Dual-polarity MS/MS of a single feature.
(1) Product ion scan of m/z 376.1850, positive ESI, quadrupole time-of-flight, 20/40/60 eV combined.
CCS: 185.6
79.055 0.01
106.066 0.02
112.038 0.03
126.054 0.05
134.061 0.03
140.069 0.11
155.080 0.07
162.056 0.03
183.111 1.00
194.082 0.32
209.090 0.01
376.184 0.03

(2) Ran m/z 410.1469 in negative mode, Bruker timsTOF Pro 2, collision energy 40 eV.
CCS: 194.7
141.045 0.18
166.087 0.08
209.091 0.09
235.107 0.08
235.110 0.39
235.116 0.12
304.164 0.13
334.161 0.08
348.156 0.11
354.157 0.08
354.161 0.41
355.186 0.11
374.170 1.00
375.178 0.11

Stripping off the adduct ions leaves 375.1777 from 376.1850 as [M+H]+, 375.1775 from 410.1469 as [M+Cl]-.
- Anyone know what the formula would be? C17H24F3N3O3
- Main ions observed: from the [M+Cl]- precursor, 375.178 C17H24F3N3O3-; 374.170 C17H23F3N3O3-; 354.161 C17H22F2N3O3-; 348.156 C15H21F3N3O3-; 304.164 C14H21F3N3O-
- Structure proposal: CCc1[nH]c(C(=O)N2CCCN(CC(F)(F)F)CC2)c(C)c1C(=O)OC
- Compound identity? methyl 2-ethyl-4-methyl-5-[4-(2,2,2-trifluoroethyl)-1,4-diazepane-1-carbonyl]-1H-pyrrole-3-carboxylate
